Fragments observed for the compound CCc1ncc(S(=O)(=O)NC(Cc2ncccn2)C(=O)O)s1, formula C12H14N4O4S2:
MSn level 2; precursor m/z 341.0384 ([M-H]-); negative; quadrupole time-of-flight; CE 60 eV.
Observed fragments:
S (>30%):
77.9662 [NO2S-]
M (5-30%):
112.0214 [C5H6NS-], 190.9951 [C5H7N2O2S2-]
